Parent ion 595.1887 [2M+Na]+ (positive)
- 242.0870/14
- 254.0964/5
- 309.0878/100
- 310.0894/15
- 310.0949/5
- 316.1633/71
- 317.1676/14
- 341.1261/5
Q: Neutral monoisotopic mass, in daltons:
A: 286.0987
Q: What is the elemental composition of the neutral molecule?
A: C12H18N2O4S
Q: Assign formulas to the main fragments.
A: 309.0878 C12H18N2NaO4S+
Q: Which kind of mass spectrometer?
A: Bruker timsTOF Pro 2
Q: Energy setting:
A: 40 eV
Q: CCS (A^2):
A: 234.8
